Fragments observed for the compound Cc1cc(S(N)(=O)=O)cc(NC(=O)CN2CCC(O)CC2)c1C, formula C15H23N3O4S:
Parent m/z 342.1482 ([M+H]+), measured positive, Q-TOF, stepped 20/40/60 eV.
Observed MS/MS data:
strong (>30%): 342.1489 114.0916
medium (5-30%): 96.0810 324.1383
weak (<5%): 213.0698 189.1025
Collision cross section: 186.9
